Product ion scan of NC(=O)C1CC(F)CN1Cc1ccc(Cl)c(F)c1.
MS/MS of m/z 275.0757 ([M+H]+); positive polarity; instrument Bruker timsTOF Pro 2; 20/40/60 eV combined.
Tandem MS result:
107.030 11
108.037 6
116.991 4
143.007 100
230.055 23
275.077 13
